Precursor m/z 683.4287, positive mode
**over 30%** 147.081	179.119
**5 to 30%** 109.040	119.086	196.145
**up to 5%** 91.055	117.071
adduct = [2M+H]+
formula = C20H27N3O2
smiles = CCC(CC)n1nc(C(=O)NC2CCOc3c(C)cccc32)cc1C
instrument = Bruker timsTOF Pro 2
collision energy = 60 eV
ccs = 275.1
